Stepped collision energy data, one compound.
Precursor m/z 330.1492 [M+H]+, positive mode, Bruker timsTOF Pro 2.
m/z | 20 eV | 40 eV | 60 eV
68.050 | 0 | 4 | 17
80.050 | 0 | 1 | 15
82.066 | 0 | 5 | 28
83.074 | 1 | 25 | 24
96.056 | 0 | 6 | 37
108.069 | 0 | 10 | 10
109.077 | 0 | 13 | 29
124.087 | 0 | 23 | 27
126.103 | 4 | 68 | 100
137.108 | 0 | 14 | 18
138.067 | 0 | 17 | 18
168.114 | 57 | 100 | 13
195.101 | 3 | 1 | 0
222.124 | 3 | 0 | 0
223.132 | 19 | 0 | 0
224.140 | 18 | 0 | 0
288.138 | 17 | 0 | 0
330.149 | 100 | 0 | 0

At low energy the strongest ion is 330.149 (C14H24N3O4S+), but at high energy 126.103 (C6H12N3+) outgrows it.
fragments	288.138 C12H22N3O3S+; 224.140 C11H18N3O2+; 168.114 C8H14N3O+; 138.067 C6H8N3O+; 137.108 C8H13N2+; 126.103 C6H12N3+; 124.087 C6H10N3+; 109.077 C6H9N2+
formula	C14H23N3O4S
smiles	Cc1nc(C2CCCN(C(=O)C(C)S(=O)(=O)C(C)C)C2)no1
